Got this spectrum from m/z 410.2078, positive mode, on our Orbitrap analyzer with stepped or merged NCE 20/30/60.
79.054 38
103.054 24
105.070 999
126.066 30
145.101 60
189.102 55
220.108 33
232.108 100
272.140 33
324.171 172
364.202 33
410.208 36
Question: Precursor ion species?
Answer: [M+H]+
Question: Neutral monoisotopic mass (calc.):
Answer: 409.2002
Question: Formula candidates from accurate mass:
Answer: C23H27N3O4 (+0.9 ppm), C16H33ClN5O3P (-1.1 ppm), C12H30ClF2N7O4 (-2.6 ppm), C19H31F3NO3P (+2.8 ppm); 45 CHNOPSFCl formulas within 5 ppm
Question: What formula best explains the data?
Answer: C23H27N3O4
Question: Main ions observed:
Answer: 364.202 C22H26N3O2+, 324.171 C19H22N3O2+, 272.140 C15H18N3O2+, 232.108 C12H14N3O2+, 220.108 C11H14N3O2+, 145.101 C11H13+, 105.070 C8H9+, 79.054 C6H7+
Question: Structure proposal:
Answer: Cc1ccc(Cn2nc(CCCc3ccc(OC(C)(C)C(=O)O)cc3)[nH]c2=O)cc1
